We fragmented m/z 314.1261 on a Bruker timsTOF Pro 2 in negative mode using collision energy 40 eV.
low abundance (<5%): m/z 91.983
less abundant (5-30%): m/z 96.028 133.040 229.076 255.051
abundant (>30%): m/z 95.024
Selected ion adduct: [M-H]-
Uncharged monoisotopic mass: 315.1331
Precursor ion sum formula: C15H16N5O3-
Which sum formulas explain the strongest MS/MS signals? 255.051 C12H7N4O3-; 133.040 C7H5N2O-; 95.024 C4H3N2O-
Composition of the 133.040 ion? C7H5N2O-
Interpret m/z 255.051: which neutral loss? C3H9N
Candidate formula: C15H17N5O3
Sum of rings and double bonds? 10
Which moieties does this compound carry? amide; urea; benzene ring
Give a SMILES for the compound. CC(C)NC(=O)Nc1cccc(NC(=O)c2ccc(=O)[nH]n2)c1
